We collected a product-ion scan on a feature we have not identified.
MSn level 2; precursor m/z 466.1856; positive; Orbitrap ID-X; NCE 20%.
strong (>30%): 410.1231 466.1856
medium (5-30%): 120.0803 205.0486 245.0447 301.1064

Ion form [M+H]+; neutral M computed as 466.1856 - 1.0073 = 465.1783.
Formula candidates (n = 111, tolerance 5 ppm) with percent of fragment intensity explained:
C16H25F2N7O7 -0.1 ppm, 100%
C24H29F2NO4S -0.5 ppm, 100%
C20H28FN7OS2 +0.5 ppm, 100%
C26H27NO7 -0.9 ppm, 100%
Coverage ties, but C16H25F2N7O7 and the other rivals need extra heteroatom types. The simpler C26H27NO7 is right (-0.9 ppm; RDBE 14).
Key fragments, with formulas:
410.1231 C22H20NO7+, loss of C4H8
301.1064 C17H17O5+, loss of C9H11NO2
245.0447 C13H9O5+, loss of C13H19NO2
205.0486 C11H9O4+, loss of C15H19NO3
120.0803 C8H10N+, loss of C18H18O7; phenylalanine immonium
These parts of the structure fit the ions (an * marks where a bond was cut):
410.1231 *Cc1c(O*)cc(OCC(=O)NC(Cc2ccccc2)C(=O)O)c2c(C)cc(=O)oc12
301.1064 *C(=O)COc1cc2c(c3oc(=O)cc(C)c13)CCC(C)(C)O2
120.0803 *NC(*)Cc1ccccc1
Class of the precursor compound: Organic acids and derivatives > Carboxylic acids and derivatives
Record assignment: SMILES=Cc1cc(=O)oc2c3c(cc(OCC(=O)NC(Cc4ccccc4)C(=O)O)c12)OC(C)(C)CC3; formula=C26H27NO7
